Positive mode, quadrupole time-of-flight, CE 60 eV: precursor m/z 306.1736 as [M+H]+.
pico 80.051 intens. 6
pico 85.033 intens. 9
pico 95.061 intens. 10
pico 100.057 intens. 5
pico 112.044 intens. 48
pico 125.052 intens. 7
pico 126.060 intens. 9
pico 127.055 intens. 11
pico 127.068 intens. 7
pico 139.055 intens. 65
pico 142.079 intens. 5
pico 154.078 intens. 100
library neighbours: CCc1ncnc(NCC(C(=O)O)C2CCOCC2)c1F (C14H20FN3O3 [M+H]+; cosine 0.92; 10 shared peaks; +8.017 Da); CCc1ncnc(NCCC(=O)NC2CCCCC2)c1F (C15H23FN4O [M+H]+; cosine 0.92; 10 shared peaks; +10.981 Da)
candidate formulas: C15H23N5S (-3.6 ppm), C15H20FN5O (+3.7 ppm), C9H22F3N5O3 (-3.8 ppm), C12H24FN5OS (-7.3 ppm), C10H23N7O2S (+9.6 ppm); 17 CHNOPSFCl formulas within 10 ppm
formula: C15H20FN5O
precursor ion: C15H21FN5O+
fragments: 154.078 C7H9FN3+, 126.060 C6H7FN2+, 112.044 C5H5FN2+
rdbe: 8
smiles: C1C(c2cnn(C)c2)C(CO)CN1c1ncnc(CC)c1F
